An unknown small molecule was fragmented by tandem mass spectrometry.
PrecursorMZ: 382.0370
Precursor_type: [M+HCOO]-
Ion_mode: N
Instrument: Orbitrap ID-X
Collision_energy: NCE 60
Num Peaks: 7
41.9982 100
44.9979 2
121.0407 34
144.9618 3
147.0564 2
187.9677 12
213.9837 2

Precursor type [M+HCOO]-; M(neutral) = 382.0370 - 44.9982 = 337.0388 Da.
Taking C15H13Cl2N3O2 from the 48 candidates at 5 ppm (+0.9 ppm error, RDBE 10).
Assigned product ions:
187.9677 C7H4Cl2NO-, loss of C9H10N2O3
144.9618 C6H3Cl2-, loss of C10H11N3O4
121.0407 C6H5N2O-, loss of C10H9Cl2NO3
41.9982 CNO-, loss of C15H14Cl2N2O3; cyanate
So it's O=C(NCCNC(=O)c1ccc(Cl)c(Cl)c1)c1ccncc1, which fits C15H13Cl2N3O2.
